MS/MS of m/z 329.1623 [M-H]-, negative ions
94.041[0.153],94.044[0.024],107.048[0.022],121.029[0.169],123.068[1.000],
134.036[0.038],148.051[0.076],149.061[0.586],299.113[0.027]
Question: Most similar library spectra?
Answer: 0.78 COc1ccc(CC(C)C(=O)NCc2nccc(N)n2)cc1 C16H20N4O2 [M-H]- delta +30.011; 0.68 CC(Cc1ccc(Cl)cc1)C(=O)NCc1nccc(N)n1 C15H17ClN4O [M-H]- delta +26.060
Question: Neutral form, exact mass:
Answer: 330.1692
Question: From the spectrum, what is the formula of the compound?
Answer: C17H22N4O3
Question: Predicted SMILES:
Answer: COc1ccc(CC(C)C(=O)NCc2nccc(N)n2)cc1OC
Question: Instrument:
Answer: Bruker timsTOF Pro 2
Question: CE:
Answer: 40 eV
Question: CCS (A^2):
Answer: 174.9
